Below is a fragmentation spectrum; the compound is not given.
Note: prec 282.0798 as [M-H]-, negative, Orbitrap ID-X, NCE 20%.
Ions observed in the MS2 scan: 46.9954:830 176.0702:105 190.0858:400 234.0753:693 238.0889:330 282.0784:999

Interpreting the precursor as [M-H]- gives M = 282.0798 + 1.0073, i.e. 283.0871 Da.
5 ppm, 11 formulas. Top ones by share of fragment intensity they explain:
C8H18ClN5O2S +0.4 ppm, 35%
C7H18N5O3PS +1.0 ppm, 57%
C11H19F2NOS2 -1.9 ppm, 65%
C14H18FNS2 +2.1 ppm, 35%
C13H17NO4S -2.7 ppm, 100%
Discriminating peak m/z 238.0889: C13H17NO4S explains as C12H16NO2S-; C11H19F2NOS2 has no candidate.
We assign C13H17NO4S, which fits the MS/MS peaks best (-2.7 ppm; RDBE = 6).
Annotated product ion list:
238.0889 C12H16NO2S-, loss of carbon dioxide (CO2)
234.0753 C12H12NO4-, loss of methanethiol (CH4S)
190.0858 C11H12NO2-, loss of C2H4O2S
176.0702 C10H10NO2-, loss of C3H6O2S
46.9954 CH3S-, loss of C12H13NO4
Which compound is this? 2-[(4-methoxyphenyl)formamido]-4-(methylsulfanyl)butanoic acid, C13H17NO4S, SMILES c1cc(C(=O)NC(CCSC)C(=O)O)ccc1OC.
